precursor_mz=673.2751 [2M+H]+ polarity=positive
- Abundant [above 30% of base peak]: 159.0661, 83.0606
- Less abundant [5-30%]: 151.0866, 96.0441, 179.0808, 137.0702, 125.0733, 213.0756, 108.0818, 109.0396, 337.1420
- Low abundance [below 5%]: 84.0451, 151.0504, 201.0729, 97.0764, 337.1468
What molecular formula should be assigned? C17H16N6O2
Fragment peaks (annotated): 337.1420 C17H17N6O2+, 213.0756 C11H9N4O+, 159.0661 C8H7N4+, 151.0866 C8H11N2O+, 137.0702 C7H9N2O+, 109.0396 C5H5N2O+, 96.0441 C5H6NO+, 83.0606 C4H7N2+
Tentative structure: c1ccc2c(-c3noc(CCCc4nc(C5CC5)no4)n3)n[nH]c2c1
What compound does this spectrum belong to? 3-{5-[3-(3-cyclopropyl-1,2,4-oxadiazol-5-yl)propyl]-1,2,4-oxadiazol-3-yl}-1H-indazole
MS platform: Bruker timsTOF Pro 2
Energy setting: 60 eV
CCS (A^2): 245.6
